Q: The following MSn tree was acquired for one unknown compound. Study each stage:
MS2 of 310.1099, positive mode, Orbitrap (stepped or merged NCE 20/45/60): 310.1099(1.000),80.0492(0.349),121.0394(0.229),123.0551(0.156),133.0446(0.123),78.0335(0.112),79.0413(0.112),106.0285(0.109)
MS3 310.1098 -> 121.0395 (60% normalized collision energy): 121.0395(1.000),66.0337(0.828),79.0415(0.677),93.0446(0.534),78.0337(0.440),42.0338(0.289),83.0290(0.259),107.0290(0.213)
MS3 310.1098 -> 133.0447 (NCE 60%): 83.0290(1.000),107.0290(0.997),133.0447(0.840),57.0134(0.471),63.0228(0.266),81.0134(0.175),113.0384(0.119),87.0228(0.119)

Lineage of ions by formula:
C16H13FN5O+ -(C10H8FN3)-> C6H5N2O+
- What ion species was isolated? [M+H]+
- So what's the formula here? C16H12FN5O
- Annotated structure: O=C(NN=Cc1cn[nH]c1-c1ccc(F)cc1)c1ccncc1
- Proposed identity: N'-{[3-(4-fluorophenyl)-1H-pyrazol-4-yl]methylene}isonicotinohydrazide
